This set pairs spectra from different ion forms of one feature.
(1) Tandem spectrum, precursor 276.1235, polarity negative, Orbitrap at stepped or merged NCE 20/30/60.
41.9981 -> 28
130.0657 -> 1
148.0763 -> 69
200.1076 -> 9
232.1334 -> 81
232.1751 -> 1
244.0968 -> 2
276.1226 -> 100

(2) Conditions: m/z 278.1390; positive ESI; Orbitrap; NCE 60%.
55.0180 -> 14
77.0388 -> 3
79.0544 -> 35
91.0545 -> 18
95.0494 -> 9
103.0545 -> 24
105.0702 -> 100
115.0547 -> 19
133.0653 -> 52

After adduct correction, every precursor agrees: 277.1308 from 276.1235 as [M-H]-; 277.1317 from 278.1390 as [M+H]+.
Proposed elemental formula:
C15H19NO4
Major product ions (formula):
from the [M-H]- precursor, 232.1334 C14H18NO2-; 200.1076 C13H14NO-; 148.0763 C9H10NO-; 41.9981 CNO-
Give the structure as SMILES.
CCc1ccccc1C(=O)N1CCC(OC)(C(=O)O)C1
